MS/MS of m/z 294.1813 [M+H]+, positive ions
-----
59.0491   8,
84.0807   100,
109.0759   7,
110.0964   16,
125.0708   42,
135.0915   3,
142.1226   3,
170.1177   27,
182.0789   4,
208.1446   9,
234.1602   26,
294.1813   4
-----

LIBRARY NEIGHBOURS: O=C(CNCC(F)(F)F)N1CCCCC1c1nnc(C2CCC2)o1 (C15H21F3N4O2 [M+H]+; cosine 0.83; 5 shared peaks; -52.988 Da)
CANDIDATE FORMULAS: C15H23N3O3 (+0.3 ppm), C13H25F2N3S (+1.0 ppm), C8H23N9OS (-2.1 ppm), C10H24ClN7O (+3.2 ppm), C9H24N7O2P (+3.8 ppm); 6 CHNOPSFCl formulas within 5 ppm
FORMULA: C15H23N3O3
DIAGNOSTIC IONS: 84.0807 = tetrahydropyridinium (piperidine type)
GROUPS: amide, methoxy, piperidine
SMILES: COC(C)C(=O)N1CCCCC1c1nnc(C2CCC2)o1
INSTRUMENT: Orbitrap ID-X
COLLISION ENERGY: NCE 20
